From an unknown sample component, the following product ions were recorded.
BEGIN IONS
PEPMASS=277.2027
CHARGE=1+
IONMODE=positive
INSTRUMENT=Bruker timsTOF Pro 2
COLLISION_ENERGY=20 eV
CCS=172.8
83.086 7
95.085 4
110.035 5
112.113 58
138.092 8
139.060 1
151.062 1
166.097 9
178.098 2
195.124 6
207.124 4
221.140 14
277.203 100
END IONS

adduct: [M+H-CH3OH]+
formula: C16H28N4O2
groups: methoxy; urea; pyrazole
smiles: COC1(C)CCCN(C(=O)Nc2cnn(C(C)(C)C)c2)CC1
name: N-(1-tert-butyl-1H-pyrazol-4-yl)-4-methoxy-4-methylazepane-1-carboxamide
